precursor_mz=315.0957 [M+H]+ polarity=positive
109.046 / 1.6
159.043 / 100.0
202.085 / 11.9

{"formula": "C14H13F3N2O3", "precursor_ion": "C14H14F3N2O3+", "fragments": "202.085 C10H11F3N+; 159.043 C8H6F3+", "smiles": "CN(Cc1cccc(C(F)(F)F)c1)Cc1nc(C(=O)O)co1", "name": "2-{[methyl({[3-(trifluoromethyl)phenyl]methyl})amino]methyl}-1,3-oxazole-4-carboxylic acid", "instrument": "Bruker timsTOF Pro 2", "collision_energy": "40 eV", "ccs": "168.0"}
